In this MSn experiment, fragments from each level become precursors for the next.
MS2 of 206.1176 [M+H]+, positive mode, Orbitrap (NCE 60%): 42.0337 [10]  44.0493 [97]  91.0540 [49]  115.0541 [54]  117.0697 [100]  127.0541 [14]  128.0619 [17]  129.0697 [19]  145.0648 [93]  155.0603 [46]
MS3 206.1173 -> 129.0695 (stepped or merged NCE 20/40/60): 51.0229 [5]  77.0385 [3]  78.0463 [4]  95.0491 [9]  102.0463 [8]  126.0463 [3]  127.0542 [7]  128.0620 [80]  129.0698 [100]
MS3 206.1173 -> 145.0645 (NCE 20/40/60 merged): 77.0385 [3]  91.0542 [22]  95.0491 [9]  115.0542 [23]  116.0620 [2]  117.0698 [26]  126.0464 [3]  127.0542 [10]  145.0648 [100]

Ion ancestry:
C12H16NO2+ -(C2H7NO2)-> C10H9+
C12H16NO2+ -(C2H7NO)-> C10H9O+
1. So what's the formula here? C12H15NO2
2. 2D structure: CN1CC(C(=O)O)C(c2ccccc2)C1
